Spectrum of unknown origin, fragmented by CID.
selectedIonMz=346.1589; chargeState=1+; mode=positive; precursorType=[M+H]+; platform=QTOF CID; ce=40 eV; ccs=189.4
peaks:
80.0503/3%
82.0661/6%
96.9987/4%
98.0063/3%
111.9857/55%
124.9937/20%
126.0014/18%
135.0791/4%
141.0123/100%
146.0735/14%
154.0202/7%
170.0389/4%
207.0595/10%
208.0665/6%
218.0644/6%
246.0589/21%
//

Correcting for [M+H]+, the parent compound comes out at 346.1589 - 1.0073 = 345.1516 Da.
Candidates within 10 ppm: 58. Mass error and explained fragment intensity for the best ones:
C18H23N3O2S +1.5 ppm, 93%
C15H24FN3O3S -1.8 ppm, 84%
C11H26ClFN5O2P +5.7 ppm, 54%
C11H20FN9OS +6.0 ppm, 89%
Best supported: C18H23N3O2S, mass error +1.5 ppm, RDBE 9.
Key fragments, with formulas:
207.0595 C10H11N2OS+, loss of C8H13NO
141.0123 C5H5N2OS+, loss of C13H19NO
126.0014 C5H4NOS+, loss of C13H20N2O
124.9937 C5H3NOS+, loss of C13H21N2O
111.9857 C4H2NOS+, loss of C14H22N2O
Explained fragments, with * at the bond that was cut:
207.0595 *Cc1nc(C(=O)N2CCC(*)CC2)cs1
141.0123 *C(=O)c1csc(CN)n1
126.0014 *Cc1nc(C(*)=O)cs1
124.9937 *Cc1nc(C(*)=O)cs1
Answer: C18H23N3O2S, C1CC(Oc2ccc(C)c(C)c2)CCN1C(=O)c1csc(CN)n1
